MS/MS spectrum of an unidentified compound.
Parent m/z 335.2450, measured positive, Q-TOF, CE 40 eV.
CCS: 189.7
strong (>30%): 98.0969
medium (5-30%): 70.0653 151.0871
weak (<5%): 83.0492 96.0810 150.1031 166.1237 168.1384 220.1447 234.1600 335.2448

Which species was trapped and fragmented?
[M+H]+
MolecularFormula:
C18H30N4O2
SMILES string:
CC(C)Cc1cc(C(=O)NC2CCN(CC3CCOC3)CC2)[nH]n1
